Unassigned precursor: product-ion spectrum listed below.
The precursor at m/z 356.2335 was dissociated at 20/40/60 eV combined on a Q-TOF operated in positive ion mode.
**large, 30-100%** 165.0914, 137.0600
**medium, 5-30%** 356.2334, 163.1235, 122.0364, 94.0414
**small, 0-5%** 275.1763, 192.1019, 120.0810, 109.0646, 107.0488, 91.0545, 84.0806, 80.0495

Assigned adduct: [M+H]+. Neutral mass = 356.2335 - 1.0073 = 355.2262 Da.
Taking C21H29N3O2 from the 29 candidates at 10 ppm (+0.7 ppm error, RDBE 9).
Working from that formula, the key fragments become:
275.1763 C16H23N2O2+, loss of C5H7N
165.0914 C10H13O2+, loss of C11H17N3
163.1235 C10H15N2+, loss of C11H15NO2
137.0600 C8H9O2+, loss of C13H21N3
120.0810 C8H10N+, loss of C13H20N2O2
The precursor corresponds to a C21H29N3O2 species with structure CCOc1cc(CNCC2CCN(C)C2c2cccnc2)ccc1OC.
